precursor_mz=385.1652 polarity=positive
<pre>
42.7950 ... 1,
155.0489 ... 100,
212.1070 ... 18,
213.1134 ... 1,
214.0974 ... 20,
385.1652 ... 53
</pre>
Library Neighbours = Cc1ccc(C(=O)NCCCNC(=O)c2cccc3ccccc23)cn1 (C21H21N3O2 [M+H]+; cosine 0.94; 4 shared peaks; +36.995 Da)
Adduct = [M+H]+
Neutral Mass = 384.1586
Formula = C23H20N4O2
Fragments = 214.0974 C12H12N3O+, 212.1070 C14H14NO+, 155.0489 C11H7O+
Smiles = O=C(NCCCn1nc(-c2ccncc2)ccc1=O)c1ccc2ccccc2c1
Instrument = Orbitrap ID-X
Collision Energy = 20% (normalized)
